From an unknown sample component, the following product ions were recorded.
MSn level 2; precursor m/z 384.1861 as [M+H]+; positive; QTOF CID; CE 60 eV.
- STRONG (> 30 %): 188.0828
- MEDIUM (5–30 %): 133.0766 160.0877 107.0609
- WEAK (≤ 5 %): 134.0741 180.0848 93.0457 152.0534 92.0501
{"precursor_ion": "C20H26N5OS+", "fragments": "188.0828 C10H10N3O+; 180.0848 C10H14NS+; 160.0877 C9H10N3+", "formula": "C20H25N5OS", "smiles": "C(CCc1nc2c(s1)CCCC2)NC(=O)c1c(C)nn2c(C)cc(C)nc12"}
